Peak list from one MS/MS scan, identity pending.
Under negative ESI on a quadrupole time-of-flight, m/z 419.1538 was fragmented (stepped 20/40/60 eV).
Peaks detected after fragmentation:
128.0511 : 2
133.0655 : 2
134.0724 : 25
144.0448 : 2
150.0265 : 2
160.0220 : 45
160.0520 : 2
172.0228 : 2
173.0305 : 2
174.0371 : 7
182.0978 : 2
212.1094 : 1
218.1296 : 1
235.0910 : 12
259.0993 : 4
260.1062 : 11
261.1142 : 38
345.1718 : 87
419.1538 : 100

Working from [M-H]-: M = 419.1538 + 1.0073 = 420.1611 Da.
Accurate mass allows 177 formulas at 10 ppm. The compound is C23H24N4O2S (-2.2 ppm, 14 rings plus double bonds).
MS2 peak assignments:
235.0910 C12H15N2OS-, loss of C11H8N2O
174.0371 C10H8NS-, loss of C13H15N3O2
160.0220 C9H6NS-, loss of C14H17N3O2
134.0724 C7H8N3-, loss of C16H15NO2S
Bond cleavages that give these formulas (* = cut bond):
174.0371 *CSc1ccc2ccccc2n1
160.0220 *Sc1ccc2ccccc2n1
134.0724 *Nc1c(C#N)c(C)c(C)n1*
These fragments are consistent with N-{3-cyano-4,5-dimethyl-1-[(oxolan-2-yl)methyl]-1H-pyrrol-2-yl}-2-(quinolin-2-ylsulfanyl)acetamide, C23H24N4O2S (Cc1c(C#N)c(NC(=O)CSc2ccc3ccccc3n2)n(CC2CCCO2)c1C).
